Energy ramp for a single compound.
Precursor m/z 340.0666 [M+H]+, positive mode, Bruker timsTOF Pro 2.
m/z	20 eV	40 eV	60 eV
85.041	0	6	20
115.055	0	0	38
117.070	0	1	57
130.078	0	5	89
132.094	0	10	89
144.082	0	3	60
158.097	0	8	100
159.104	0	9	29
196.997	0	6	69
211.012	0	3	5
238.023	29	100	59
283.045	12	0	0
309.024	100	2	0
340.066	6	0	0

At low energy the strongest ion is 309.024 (C13H14BrN2O2+), but at high energy 158.097 (C11H12N+) outgrows it.
Chemical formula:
C14H18BrN3O2
Best-matching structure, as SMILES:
CNC(=O)NC(=O)CN1CCc2cc(C)c(Br)cc2C1
